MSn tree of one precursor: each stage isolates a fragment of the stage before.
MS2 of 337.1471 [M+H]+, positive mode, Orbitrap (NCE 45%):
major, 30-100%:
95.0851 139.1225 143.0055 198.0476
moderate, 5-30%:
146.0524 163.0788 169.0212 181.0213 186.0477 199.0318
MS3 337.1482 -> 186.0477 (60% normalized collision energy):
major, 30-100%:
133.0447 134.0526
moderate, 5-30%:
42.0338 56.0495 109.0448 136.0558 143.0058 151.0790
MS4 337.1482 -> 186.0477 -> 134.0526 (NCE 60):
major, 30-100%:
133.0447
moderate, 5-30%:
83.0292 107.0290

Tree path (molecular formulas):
C18H23ClFN2O+ -(C9H13NO)-> C9H10ClFN+ -(ClH3N)-> C9H7F+
- Formula: C18H22ClFN2O
- Annotation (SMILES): CC1(C#N)CCC(NC2CCOC2c2ccc(Cl)c(F)c2)CC1
